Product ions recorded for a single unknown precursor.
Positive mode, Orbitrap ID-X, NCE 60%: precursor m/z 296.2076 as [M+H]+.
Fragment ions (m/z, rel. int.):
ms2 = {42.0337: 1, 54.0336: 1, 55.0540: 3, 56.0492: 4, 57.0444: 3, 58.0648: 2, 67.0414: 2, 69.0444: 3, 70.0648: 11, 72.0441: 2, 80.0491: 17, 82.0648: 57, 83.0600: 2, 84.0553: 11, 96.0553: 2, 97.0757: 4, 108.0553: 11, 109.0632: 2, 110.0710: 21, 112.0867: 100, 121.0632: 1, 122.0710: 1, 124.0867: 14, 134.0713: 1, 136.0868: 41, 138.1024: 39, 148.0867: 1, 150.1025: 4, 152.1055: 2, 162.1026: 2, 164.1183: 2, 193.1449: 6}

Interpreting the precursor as [M+H]+ gives M = 296.2076 - 1.0073, i.e. 295.2003 Da.
Accurate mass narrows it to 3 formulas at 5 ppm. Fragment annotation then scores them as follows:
C9H26ClN9 +1.2 ppm, 6%
C14H25N5O2 -1.7 ppm, 98%
C13H29NO6 +2.8 ppm, 1%
With C14H25N5O2, the peak at m/z 72.0441 becomes C3H6NO+; with C9H26ClN9 it stays unassigned.
Most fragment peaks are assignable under C14H25N5O2, so it is kept (-1.7 ppm, RDBE 5).
Sub-formulas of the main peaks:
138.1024 C7H12N3+, loss of C7H14N2O2
136.0868 C7H10N3+, loss of C7H16N2O2
124.0867 C6H10N3+, loss of C8H16N2O2
112.0867 C5H10N3+, loss of C9H16N2O2
110.0710 C5H8N3+, loss of C9H18N2O2
82.0648 C5H8N+, loss of C9H18N4O2
80.0491 C5H6N+, loss of C9H20N4O2
Putative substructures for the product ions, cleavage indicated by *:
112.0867 *N(*)c1nccn1CC
110.0710 *N(*)c1nccn1CC
Final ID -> CCn1ccnc1N1CCN(CC(=O)NCCOC)CC1 | C14H25N5O2
